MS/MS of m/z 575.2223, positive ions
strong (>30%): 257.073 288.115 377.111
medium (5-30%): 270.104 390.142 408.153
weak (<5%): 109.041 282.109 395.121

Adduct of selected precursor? [2M+H]+
So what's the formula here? C15H14FN3O2
Precursor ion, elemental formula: C30H29F2N6O4+
Please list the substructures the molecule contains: amide, benzene ring, pyrimidine, aryl fluoride
Write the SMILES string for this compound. CNC(=O)c1cnc(C=Cc2ccc(F)c(C)c2)[nH]c1=O
Instrument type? Bruker timsTOF Pro 2
Which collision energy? 40 eV
CCS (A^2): 244.2
